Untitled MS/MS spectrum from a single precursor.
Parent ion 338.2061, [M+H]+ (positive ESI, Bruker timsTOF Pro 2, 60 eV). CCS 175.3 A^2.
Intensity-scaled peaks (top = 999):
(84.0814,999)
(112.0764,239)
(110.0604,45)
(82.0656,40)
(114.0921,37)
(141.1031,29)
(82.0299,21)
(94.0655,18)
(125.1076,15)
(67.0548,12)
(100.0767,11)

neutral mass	337.1977
diagnostic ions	84.0814 = tetrahydropyridinium (piperidine type)
formula	C15H26F3N3O2
rdbe	3
groups	amide, urea, piperidine, trifluoromethyl
smiles	CNC(=O)C1CCCN(C(=O)NC(CC(C)(C)C)C(F)(F)F)C1
